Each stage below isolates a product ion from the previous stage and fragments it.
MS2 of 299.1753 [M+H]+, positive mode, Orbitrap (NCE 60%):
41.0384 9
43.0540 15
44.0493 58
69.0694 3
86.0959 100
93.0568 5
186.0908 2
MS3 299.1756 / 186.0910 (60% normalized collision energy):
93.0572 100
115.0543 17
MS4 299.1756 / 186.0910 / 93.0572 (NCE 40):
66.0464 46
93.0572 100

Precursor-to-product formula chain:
C18H23N2O2+, minus C6H11NO gives C12H12NO+, minus C6H5O gives C6H7N+
formula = C18H22N2O2
smiles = CC(C)CC(N)C(=O)Nc1ccc(Oc2ccccc2)cc1
